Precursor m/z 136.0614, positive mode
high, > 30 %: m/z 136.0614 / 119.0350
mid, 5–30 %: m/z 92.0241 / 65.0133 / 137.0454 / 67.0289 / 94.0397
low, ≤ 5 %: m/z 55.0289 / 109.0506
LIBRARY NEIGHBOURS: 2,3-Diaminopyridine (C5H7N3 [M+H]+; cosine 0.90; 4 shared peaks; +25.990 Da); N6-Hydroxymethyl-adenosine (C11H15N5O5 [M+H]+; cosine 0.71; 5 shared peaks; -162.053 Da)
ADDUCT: [M+H]+
CANDIDATE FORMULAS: C5H5N5 (-2.8 ppm)
FORMULA: C5H5N5
RDBE: 6
CLASS: Organoheterocyclic compounds > Imidazopyrimidines > Purines and purine derivatives
GROUPS: imidazole; pyrimidine
SMILES: Nc1ncnc2nc[nH]c12
NAME: adenine
REPORTED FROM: Homo sapiens, Escherichia coli, Caenorhabditis elegans, Angelica sinensis and 3 more
INSTRUMENT: Orbitrap ID-X, MSn scans merged into one pseudo-MS2
COLLISION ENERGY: NCE 20/40/45/60 merged
